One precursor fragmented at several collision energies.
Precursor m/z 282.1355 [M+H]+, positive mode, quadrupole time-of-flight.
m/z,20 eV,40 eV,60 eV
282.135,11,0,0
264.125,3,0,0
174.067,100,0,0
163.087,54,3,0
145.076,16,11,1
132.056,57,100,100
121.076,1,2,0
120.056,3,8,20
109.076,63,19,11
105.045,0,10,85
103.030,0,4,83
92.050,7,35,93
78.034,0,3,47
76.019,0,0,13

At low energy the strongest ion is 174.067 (C9H8N3O+), but at high energy 132.056 (C7H6N3+) outgrows it.
{"fragments": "174.067 C9H8N3O+, 163.087 C9H11N2O+, 145.076 C9H9N2+, 132.056 C7H6N3+, 120.056 C6H6N3+, 109.076 C6H9N2+, 105.045 C6H5N2+, 103.030 C6H3N2+", "formula": "C15H15N5O", "smiles": "C(CC(=O)NCc1ccccn1)Nc1ncccc1C#N"}
